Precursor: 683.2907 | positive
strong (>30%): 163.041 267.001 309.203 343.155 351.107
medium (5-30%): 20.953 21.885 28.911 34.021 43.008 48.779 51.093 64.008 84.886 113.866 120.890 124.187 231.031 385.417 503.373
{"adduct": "[2M+H]+", "neutral_mass": "341.1427", "formula": "C20H20FNO3", "smiles": "N(C(=O)c1cccc(CC(=O)O)c1)C1(Cc2cccc(F)c2)CCC1", "instrument": "Bruker timsTOF Pro 2", "collision_energy": "40 eV", "ccs": "244.0"}
